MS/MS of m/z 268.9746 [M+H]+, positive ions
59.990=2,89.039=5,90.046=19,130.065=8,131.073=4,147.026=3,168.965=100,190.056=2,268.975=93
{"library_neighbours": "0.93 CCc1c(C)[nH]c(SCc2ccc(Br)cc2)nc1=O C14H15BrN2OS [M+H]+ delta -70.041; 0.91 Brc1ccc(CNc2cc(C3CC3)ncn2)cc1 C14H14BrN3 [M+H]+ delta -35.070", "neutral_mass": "267.9670", "formula": "C10H9BrN2S", "class": "Thiazoles", "smiles": "Nc1ncc(Cc2ccc(Br)cc2)s1", "instrument": "Orbitrap ID-X", "collision_energy": "merged NCE 20/60"}
